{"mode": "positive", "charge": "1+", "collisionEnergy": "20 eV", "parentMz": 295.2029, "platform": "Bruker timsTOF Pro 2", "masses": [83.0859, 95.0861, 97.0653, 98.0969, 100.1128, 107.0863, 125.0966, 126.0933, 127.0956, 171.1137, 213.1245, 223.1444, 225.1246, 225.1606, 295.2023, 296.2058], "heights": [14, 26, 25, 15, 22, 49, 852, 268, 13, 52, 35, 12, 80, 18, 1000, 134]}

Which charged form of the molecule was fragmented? [M+H]+. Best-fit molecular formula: C16H26N2O3. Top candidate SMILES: CCC1CCCN1C(=O)C(=O)NC1C2CCOC2C1(C)C.
